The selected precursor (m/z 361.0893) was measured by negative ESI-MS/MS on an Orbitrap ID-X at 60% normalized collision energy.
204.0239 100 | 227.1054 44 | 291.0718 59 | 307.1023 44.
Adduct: [M+Cl]-
Formula: C17H18N4OS
Fragments: 307.1023 C17H15N4S-; 291.0718 C16H11N4S-; 204.0239 C9H6N3OS-
Smiles: Cc1sc(-c2ccn[nH]2)cc1NC(=O)c1cccc(N(C)C)c1
Name: 3-(DIMETHYLAMINO)-N-[2-METHYL-5-(1H-PYRAZOL-5-YL)THIOPHEN-3-YL]BENZAMIDE
